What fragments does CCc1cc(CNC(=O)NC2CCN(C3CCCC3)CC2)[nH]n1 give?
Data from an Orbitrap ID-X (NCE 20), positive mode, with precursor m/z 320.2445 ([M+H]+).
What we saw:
strong (>30%): 195.1492 [C11H19N2O+]
medium (5-30%): 126.1026 [C6H12N3+] 169.1701 [C10H21N2+] 320.2446 [C17H30N5O+]
weak (<5%): 109.0761 [C6H9N2+]
